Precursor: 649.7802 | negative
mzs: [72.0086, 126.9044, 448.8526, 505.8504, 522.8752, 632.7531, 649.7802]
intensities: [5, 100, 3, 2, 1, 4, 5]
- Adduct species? [M-H]-
- What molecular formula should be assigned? C15H12I3NO4
- Formula, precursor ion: C15H11I3NO4-
- Key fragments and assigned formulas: 632.7531 C15H8I3O4-, 448.8526 C13H7I2O2-, 126.9044 I-, 72.0086 C2H2NO2-
- Key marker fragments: 126.9044 = iodide
- Rings/DBs: 9
- Classify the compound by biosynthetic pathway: Amino acids and Peptides > Small peptides
- Identify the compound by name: liothyronine
- Resolved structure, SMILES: NC(Cc1cc(I)c(Oc2ccc(O)c(I)c2)c(I)c1)C(=O)O
- Which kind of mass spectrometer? Orbitrap ID-X
- Which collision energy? stepped or merged NCE 20/30/60
